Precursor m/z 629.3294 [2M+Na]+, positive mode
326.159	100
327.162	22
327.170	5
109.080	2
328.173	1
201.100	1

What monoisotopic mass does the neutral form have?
303.1695
Which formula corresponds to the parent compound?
C15H21N5O2
Annotated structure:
C1(c2nc(C)n[nH]2)CC(OC)CN1C(=O)c1ccc(C)n1C
Instrument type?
Bruker timsTOF Pro 2
Energy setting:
60 eV
Collision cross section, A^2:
245.9
